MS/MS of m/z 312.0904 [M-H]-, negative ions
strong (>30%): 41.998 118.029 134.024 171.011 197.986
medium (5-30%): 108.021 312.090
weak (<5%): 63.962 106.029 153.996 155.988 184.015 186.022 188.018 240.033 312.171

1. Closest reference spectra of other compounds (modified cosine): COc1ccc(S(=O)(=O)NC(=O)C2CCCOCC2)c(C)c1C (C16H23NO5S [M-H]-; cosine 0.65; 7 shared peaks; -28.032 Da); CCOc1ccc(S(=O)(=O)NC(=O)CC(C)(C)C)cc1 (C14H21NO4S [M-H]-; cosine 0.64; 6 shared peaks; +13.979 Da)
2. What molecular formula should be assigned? C14H19NO5S
3. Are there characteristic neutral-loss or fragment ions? 41.998 = cyanate
4. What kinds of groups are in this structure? amide; methoxy; sulfonamide; benzene ring
5. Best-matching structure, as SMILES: O(C)c1ccc(S(=O)(=O)NC(=O)C(C)OCC2CC2)cc1
6. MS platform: Orbitrap ID-X
7. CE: NCE 45%
